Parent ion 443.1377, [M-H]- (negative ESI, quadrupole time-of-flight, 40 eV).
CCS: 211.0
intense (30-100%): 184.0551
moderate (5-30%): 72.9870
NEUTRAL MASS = 444.1443
FORMULA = C19H23F3N4O3S
SMILES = O=C(NCC(CO)Cc1ccccc1C(F)(F)F)Nc1nnc(C2CCOCC2)s1
NAME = 1-(3-hydroxy-2-{[2-(trifluoromethyl)phenyl]methyl}propyl)-3-[5-(oxan-4-yl)-1,3,4-thiadiazol-2-yl]urea
